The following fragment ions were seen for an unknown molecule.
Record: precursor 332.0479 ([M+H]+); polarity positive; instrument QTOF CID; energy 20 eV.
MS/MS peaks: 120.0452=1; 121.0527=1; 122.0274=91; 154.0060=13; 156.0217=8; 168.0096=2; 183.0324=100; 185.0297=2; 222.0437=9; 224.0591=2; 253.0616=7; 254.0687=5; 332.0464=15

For [M+H]+ the neutral molecule weighs 332.0479 - 1.0073 = 331.0406.
The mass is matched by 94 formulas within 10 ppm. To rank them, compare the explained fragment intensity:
C10H10F5N3O2S -2.3 ppm, 100%
C18H9N3O2S -2.8 ppm, 100%
C9H8F2N7O3P +3.6 ppm, 100%
C12H14ClN3O4S +3.8 ppm, 99%
Spectrum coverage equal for C12H14ClN3O4S and C18H9N3O2S. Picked C12H14ClN3O4S, +3.8 ppm, RDBE 7.
Main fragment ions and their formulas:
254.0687 C11H13ClN3O2+, loss of CH2O2S
222.0437 C10H9ClN3O+, loss of C2H6O3S
183.0324 C8H8ClN2O+, loss of C4H7NO3S
122.0274 C3H8NO2S+, loss of C9H7ClN2O2
Assign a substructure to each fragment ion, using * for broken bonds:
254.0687 *NC(C)c1nc(-c2cccc(Cl)c2OC)no1
222.0437 *NC(C)c1nc(-c2cccc(Cl)c2*)no1
122.0274 *C(C)NS(C)(=O)=O
With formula C12H14ClN3O4S, the structure that explains the spectrum is COc1c(Cl)cccc1-c1noc(C(C)NS(C)(=O)=O)n1.
